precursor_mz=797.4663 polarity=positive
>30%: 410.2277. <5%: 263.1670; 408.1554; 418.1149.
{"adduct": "[2M+Na]+", "neutral_mass": "387.2383", "formula": "C19H29N7O2", "fragments": "410.2277 C19H29N7NaO2+", "instrument": "Bruker timsTOF Pro 2", "collision_energy": "40 eV", "ccs": "270.4"}
